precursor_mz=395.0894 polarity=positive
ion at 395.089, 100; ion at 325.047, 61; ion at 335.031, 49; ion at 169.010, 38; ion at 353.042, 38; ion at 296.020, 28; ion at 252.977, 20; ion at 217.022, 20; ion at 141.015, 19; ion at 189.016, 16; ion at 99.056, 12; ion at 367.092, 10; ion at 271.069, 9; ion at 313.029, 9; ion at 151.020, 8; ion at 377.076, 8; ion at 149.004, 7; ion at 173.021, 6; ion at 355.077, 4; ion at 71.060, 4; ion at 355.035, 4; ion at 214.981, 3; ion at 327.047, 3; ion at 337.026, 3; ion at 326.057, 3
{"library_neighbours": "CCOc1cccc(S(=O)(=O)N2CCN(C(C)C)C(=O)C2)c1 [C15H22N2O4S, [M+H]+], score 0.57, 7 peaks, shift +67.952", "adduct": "[M+H]+", "neutral_mass": "394.0810", "formula": "C15H17F3N2O5S", "smiles": "CC(C)N1CCN(S(=O)(=O)c2ccc(C(=O)O)c(C(F)(F)F)c2)CC1=O", "name": "4-{[3-oxo-4-(propan-2-yl)piperazin-1-yl]sulfonyl}-2-(trifluoromethyl)benzoic acid", "instrument": "Bruker timsTOF Pro 2", "collision_energy": "20/40/60 eV combined", "ccs": "190.2"}
